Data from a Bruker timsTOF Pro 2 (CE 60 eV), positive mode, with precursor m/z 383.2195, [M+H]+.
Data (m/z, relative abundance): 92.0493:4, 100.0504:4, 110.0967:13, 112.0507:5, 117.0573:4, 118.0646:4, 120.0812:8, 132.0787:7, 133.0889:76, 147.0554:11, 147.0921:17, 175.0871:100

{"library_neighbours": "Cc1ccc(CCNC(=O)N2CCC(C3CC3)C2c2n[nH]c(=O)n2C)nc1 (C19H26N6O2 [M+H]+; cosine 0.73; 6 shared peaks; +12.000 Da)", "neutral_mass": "382.2117", "formula": "C20H26N6O2", "precursor_ion": "C20H27N6O2+", "smiles": "Cn1c(C2C(C3CC3)CCN2C(=O)NCc2ccnc(C3CC3)c2)n[nH]c1=O"}
